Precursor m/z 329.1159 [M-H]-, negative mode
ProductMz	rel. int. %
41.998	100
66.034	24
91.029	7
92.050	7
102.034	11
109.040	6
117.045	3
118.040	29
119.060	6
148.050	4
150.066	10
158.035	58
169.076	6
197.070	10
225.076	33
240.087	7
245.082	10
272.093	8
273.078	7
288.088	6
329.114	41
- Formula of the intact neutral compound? C15H15FN6O2
- Fingerprint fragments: 41.998 = cyanate
- What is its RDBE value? 11
- Which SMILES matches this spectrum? Cc1noc(C2CC(F)CN2C(=O)Cn2nnc3ccccc32)n1
- Which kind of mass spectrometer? Orbitrap ID-X
- Which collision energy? stepped or merged NCE 15/20/60
